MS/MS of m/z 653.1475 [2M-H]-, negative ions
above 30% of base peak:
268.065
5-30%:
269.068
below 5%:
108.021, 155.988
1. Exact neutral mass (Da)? 327.0777
2. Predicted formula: C14H17NO6S
3. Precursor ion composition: C28H33N2O12S2-
4. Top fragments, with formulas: 268.065 C12H14NO4S-; 155.988 C6H4O3S-
5. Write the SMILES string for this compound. O=C(O)COc1ccc(S(=O)(=O)N2CCC23CCOC3)cc1
6. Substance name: 2-(4-{6-oxa-1-azaspiro[3.4]octane-1-sulfonyl}phenoxy)acetic acid
7. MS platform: Bruker timsTOF Pro 2
8. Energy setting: 60 eV
9. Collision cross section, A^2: 243.3
